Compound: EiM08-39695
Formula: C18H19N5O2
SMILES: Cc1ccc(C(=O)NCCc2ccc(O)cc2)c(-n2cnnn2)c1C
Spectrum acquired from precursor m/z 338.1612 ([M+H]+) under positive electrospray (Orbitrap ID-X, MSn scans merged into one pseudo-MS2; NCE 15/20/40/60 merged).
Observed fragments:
|m/e|Relative|annotation|
|-----|-----|-----|
|51.0229|8||
|65.0384|8|C5H5+|
|77.0384|16|C6H5+|
|91.0541|38|C7H7+|
|93.0697|10|C7H9+|
|95.0490|12|C6H7O+|
|103.0541|11|C8H7+|
|116.0493|21|C8H6N+|
|117.0571|11|C8H7N+|
|118.0650|41|C8H8N+|
|121.0646|36|C8H9O+|
|173.0709|83||
|190.0974|60||
|278.1050|16||
|293.1284|100||
|310.1549|33||
